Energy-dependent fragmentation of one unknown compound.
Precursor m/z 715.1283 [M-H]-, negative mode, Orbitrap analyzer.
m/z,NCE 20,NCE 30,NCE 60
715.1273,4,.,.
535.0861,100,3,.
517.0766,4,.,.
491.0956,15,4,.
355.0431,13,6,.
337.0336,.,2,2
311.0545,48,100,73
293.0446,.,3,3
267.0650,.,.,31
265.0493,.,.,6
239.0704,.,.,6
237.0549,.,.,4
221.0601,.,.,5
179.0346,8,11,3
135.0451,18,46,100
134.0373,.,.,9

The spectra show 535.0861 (C27H19O12-) as the strongest signal at low energy, with 135.0451 (C8H7O2-) taking its place at high energy.
Q: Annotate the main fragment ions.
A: 535.0861 C27H19O12-, 491.0956 C26H19O10-, 355.0431 C18H11O8-, 311.0545 C17H11O6-, 267.0650 C16H11O4-, 179.0346 C9H7O4-, 135.0451 C8H7O2-
Q: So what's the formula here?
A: C36H28O16
Q: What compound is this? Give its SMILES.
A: O=C(C=Cc1cc(O)c2oc(-c3ccc(O)c(O)c3)c(C(=O)OC(Cc3ccc(O)c(O)c3)C(=O)O)c2c1)OC(Cc1ccc(O)c(O)c1)C(=O)O
Q: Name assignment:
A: Schizotenuin A
